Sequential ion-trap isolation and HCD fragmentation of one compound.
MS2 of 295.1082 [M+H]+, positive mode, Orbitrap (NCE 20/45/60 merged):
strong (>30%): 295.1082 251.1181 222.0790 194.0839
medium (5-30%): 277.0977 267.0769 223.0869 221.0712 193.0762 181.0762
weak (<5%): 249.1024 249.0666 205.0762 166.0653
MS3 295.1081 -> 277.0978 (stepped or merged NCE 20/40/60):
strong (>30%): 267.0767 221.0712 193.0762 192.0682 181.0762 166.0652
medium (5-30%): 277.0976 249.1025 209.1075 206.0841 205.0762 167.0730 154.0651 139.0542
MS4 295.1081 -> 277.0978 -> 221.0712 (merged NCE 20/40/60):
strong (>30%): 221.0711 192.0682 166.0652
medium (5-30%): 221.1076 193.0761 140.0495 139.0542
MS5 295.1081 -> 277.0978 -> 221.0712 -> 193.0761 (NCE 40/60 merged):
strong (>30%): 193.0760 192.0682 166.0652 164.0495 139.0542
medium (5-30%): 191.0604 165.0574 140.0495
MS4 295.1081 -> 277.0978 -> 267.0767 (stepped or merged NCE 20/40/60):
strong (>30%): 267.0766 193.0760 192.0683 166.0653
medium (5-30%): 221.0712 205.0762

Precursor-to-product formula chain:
C17H15N2O3+ -(H2O)-> C17H13N2O2+ -(C3H4O)-> C14H9N2O+ -(CO)-> C13H9N2+
Formula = C17H14N2O3
Smiles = CCn1cc(C(=O)O)c(=O)c2ccc(-c3ccncc3)cc21
Name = Rosoxacin
